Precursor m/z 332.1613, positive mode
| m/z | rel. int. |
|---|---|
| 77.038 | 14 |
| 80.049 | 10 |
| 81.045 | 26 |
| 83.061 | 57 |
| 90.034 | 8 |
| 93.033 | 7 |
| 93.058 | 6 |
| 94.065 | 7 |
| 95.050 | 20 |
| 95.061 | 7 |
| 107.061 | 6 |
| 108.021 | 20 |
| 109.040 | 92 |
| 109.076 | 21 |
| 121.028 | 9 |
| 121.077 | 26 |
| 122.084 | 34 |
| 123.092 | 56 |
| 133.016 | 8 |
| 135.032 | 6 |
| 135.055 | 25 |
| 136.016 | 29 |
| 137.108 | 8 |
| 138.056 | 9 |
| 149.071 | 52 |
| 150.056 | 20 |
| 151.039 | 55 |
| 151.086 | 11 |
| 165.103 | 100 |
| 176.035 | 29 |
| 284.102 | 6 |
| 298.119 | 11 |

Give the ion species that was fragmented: [M+H]+. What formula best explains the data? C17H21N3O4. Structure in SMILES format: O=C(O)c1ccc(NC(=O)c2cc(C(C)(C)C)nn2C)cc1OC. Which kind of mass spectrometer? Bruker timsTOF Pro 2. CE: 60 eV. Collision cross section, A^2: 191.1.
